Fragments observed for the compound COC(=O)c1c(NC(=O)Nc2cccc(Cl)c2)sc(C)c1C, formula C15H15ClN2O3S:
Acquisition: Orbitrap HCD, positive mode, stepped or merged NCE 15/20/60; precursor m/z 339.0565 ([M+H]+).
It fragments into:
65.038:43 82.065:34 86.096:37 92.049:58 93.057:47 99.026:112 126.037:417 127.021:186 127.045:48 154.032:999 180.011:215 186.058:722 212.037:140 307.030:489 339.056:89
